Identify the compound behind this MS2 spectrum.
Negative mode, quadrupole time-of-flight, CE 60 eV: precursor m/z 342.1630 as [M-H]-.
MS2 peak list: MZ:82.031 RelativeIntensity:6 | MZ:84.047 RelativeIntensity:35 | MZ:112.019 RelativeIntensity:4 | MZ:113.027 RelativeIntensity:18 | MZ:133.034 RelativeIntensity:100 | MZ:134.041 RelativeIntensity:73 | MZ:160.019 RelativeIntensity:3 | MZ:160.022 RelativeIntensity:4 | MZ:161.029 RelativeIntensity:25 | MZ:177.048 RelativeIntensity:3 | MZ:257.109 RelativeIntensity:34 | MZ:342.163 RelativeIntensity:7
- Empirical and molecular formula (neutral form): C19H22FN3O2
- Elucidated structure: c1ccc2[nH]cc(C(=O)N3CCCC(N4CCCC4=O)CC3)c2c1F
